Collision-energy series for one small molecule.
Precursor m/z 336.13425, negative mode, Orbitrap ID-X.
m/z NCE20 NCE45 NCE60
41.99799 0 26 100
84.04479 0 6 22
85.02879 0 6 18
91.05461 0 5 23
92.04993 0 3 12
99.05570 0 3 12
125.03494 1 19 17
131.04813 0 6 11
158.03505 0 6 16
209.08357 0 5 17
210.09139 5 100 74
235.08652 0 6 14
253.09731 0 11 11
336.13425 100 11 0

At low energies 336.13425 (C19H18N3O3-) dominates the spectrum; 41.99799 (CNO-) does so at high energies.
What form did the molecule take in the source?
[M-H]-
Assigned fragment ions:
253.09731 C15H13N2O2-, 235.08652 C15H11N2O-, 210.09139 C14H12NO-, 209.08357 C14H11NO-, 158.03505 C8H4N3O-, 131.04813 C7H5N3-, 125.03494 C5H5N2O2-, 99.05570 C4H7N2O-
What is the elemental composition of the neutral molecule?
C19H19N3O3
What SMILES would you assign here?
Cc1ccccc1C(=O)Nc1ccc(C(=O)NNC(=O)C2CC2)cc1
Q: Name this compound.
N-(4-{[2-(cyclopropylcarbonyl)hydrazino]carbonyl}phenyl)-2-methylbenzamide
